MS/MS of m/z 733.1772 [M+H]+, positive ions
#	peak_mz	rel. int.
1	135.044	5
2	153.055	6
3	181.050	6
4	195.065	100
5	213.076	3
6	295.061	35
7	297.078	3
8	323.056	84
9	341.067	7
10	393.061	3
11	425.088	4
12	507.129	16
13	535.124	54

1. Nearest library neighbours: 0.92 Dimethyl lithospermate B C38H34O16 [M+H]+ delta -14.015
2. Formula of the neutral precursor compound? C37H32O16
3. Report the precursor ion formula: C37H33O16+
4. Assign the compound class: Phenylpropanoids and polyketides / 2-arylbenzofuran flavonoids
5. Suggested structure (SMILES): COC(=O)C(Cc1ccc(O)c(O)c1)OC(=O)C=Cc1ccc(O)c2c1C(C(=O)OC(Cc1ccc(O)c(O)c1)C(=O)O)C(c1ccc(O)c(O)c1)O2
6. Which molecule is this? 9'-Methyl lithospermate B
7. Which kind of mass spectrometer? Orbitrap ID-X
8. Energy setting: NCE 15
